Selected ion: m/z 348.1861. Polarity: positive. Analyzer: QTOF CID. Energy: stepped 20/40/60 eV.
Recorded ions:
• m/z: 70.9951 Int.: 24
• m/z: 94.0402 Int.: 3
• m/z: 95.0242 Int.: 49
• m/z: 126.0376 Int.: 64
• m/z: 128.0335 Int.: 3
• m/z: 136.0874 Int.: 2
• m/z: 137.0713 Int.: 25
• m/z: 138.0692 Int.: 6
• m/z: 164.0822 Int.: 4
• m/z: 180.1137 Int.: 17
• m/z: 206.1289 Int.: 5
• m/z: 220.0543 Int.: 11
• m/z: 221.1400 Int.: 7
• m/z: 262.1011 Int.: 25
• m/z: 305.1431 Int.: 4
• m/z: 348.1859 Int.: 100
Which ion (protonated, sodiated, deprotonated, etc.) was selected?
[M+H]+
What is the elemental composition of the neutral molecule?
C17H25N5OS
Suggested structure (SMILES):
CCc1nc(CN2CCN(C(=O)c3ccn(C(C)C)n3)CC2)cs1
